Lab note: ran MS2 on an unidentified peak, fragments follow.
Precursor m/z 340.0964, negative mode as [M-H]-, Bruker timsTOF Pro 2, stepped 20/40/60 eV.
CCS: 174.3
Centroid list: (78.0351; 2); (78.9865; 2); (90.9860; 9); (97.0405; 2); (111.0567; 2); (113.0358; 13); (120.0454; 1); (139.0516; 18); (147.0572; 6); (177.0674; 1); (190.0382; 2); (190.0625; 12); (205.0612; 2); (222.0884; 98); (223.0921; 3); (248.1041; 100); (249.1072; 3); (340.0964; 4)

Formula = C14H19N3O5S
Smiles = COc1ncccc1C(=O)NC(C)C(=O)N1CCS(=O)(=O)CC1
Name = N-[1-(1,1-dioxo-1lambda6-thiomorpholin-4-yl)-1-oxopropan-2-yl]-2-methoxypyridine-3-carboxamide
